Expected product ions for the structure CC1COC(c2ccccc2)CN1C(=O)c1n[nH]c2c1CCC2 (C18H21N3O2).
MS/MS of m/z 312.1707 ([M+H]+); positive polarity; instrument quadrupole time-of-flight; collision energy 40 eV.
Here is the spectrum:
77.039 (2), 120.081 (6), 128.063 (3), 134.072 (6), 135.056 (100), 160.113 (3), 178.123 (6)
CCS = 169.0
